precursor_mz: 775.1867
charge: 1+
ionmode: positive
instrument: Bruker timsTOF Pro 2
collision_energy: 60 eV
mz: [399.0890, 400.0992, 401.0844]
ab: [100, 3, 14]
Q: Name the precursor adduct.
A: [2M+Na]+
Q: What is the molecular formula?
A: C19H18ClFN2O3
